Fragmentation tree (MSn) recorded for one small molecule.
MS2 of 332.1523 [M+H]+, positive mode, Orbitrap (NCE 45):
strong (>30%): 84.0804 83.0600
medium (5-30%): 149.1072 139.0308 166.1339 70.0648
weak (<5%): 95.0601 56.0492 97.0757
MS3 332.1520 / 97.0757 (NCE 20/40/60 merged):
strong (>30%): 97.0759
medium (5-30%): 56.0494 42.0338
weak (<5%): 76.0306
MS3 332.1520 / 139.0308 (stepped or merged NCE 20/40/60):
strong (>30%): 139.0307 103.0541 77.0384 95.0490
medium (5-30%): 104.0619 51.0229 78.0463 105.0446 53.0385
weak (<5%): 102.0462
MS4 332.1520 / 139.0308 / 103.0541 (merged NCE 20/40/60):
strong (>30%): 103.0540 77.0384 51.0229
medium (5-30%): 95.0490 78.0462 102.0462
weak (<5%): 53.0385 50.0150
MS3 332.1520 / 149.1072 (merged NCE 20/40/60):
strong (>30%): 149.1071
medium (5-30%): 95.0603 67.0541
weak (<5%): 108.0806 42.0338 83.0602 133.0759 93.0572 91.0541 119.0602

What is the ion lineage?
C18H23ClN3O+, minus C13H14ClNO gives C5H9N2+
C18H23ClN3O+, minus C10H15N3O gives C8H8Cl+, minus ClH gives C8H7+
C18H23ClN3O+, minus C9H10ClNO gives C9H13N2+
Give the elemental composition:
C18H22ClN3O
Proposed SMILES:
c1c(Cl)cccc1CCC(=O)N1CCCCC1c1ccnn1C
